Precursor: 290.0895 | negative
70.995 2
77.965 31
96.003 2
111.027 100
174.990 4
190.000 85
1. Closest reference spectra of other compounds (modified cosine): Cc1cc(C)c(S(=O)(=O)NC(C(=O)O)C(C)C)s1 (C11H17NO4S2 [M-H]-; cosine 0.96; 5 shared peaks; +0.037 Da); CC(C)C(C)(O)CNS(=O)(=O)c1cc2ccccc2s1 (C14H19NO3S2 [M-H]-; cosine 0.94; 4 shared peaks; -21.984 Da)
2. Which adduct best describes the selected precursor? [M-H]-
3. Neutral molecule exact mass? 291.0963
4. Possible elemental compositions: C12H21NO3S2 (+1.7 ppm), C8H17F3N3O3P (+2.8 ppm), C11H17NO8 (+4.7 ppm); 31 CHNOPSFCl formulas within 10 ppm
5. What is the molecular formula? C12H21NO3S2
6. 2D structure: c1(S(=O)(=O)NCC(O)C(C)CC)cc(C)c(C)s1
7. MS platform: Bruker timsTOF Pro 2
8. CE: 40 eV
